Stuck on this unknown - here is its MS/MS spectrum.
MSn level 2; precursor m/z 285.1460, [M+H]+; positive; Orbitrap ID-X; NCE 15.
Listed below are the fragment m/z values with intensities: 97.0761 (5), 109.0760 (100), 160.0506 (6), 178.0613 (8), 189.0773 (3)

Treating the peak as [M+H]+ leaves a neutral of 285.1460 - 1.0073 = 284.1387 Da.
Candidates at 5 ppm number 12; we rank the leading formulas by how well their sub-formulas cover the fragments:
C14H16N6O +0.6 ppm, 93%
C11H17FN6O2 -3.4 ppm, 93%
C14H24N2S2 +2.2 ppm, 89%
C13H20F4O2 -4.3 ppm, 5%
Fragment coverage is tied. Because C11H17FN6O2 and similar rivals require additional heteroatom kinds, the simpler C14H16N6O is chosen (+0.6 ppm; RDBE 10).
Diagnostic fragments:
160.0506 C8H6N3O+, loss of C6H11N3
109.0760 C6H9N2+, loss of C8H8N4O
97.0761 C5H9N2+, loss of C9H8N4O
Final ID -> c1cn2ncc(C(=O)NCc3cnn(C)c3C)c2nc1C | C14H16N6O
